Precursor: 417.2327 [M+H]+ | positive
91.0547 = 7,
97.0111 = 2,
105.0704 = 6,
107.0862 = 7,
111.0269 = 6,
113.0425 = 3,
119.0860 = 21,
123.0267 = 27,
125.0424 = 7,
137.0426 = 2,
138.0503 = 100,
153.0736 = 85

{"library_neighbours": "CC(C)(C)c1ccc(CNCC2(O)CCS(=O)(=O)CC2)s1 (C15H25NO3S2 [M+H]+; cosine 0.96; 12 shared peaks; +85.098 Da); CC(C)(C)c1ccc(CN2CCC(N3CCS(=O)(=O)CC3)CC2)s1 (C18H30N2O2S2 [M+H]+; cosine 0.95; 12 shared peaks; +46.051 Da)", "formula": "C22H32N4O2S", "rdbe": "9", "smiles": "CC(C)(C)c1ccc(CN2CCCC(n3ncc(N4CCOCC4)cc3=O)C2)s1", "instrument": "Bruker timsTOF Pro 2", "collision_energy": "60 eV", "ccs": "210.4"}
